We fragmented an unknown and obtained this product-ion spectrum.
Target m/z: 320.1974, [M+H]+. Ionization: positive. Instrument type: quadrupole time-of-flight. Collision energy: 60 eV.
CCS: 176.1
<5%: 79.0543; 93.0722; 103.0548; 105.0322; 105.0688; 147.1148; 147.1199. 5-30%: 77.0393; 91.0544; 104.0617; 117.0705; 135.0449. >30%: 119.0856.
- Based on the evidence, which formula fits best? C17H25N3O3
- Resolved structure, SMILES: CC(=O)NCC(=O)NCC(=O)NC(C)Cc1ccc(C)cc1C
